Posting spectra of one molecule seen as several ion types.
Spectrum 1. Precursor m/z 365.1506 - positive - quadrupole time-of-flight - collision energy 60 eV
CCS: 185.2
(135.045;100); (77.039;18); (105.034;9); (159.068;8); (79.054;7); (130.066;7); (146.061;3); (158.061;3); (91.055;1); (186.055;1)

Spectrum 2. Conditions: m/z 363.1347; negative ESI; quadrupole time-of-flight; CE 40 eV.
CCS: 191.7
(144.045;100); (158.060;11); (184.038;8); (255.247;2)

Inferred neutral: 364.1433 from 365.1506 as [M+H]+; 364.1420 from 363.1347 as [M-H]-
Formula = C21H20N2O4
Fragments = from the [M+H]+ precursor, 159.068 C10H9NO+; 135.045 C8H7O2+; 105.034 C7H5O+; 79.054 C6H7+; 77.039 C6H5+
Smiles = CCN(Cc1ccc2c(c1)OCO2)C(=O)Cn1ccc(=O)c2ccccc21
